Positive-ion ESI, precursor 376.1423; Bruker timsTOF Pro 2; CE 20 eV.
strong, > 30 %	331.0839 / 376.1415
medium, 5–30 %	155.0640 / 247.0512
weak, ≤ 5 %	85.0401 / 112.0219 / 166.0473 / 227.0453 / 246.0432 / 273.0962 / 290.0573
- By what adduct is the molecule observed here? [M+H]+
- Predicted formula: C15H20F3N5OS
- Formula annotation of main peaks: 331.0839 C13H14F3N4OS+; 247.0512 C10H10F3N2S+; 227.0453 C10H9F2N2S+; 155.0640 C7H11N2S+; 85.0401 C3H5N2O+
- Name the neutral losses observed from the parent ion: C2H7N (dimethylamine or ethylamine) to 331.0839
- Structure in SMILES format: Cc1noc(C2(C(F)(F)F)CCN(Cc3ncc(CN(C)C)s3)C2)n1
